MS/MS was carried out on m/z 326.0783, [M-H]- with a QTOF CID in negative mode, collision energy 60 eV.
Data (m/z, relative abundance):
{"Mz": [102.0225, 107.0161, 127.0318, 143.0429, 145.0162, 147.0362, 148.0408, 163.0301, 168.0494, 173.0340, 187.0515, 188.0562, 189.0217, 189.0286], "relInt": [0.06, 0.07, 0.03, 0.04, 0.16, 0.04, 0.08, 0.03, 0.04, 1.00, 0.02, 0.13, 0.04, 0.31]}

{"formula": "C11H16F3N3O3S", "smiles": "CCNc1ncc(S(=O)(=O)N(C)CCO)cc1C(F)(F)F", "name": "6-(ethylamino)-N-(2-hydroxyethyl)-N-methyl-5-(trifluoromethyl)pyridine-3-sulfonamide"}
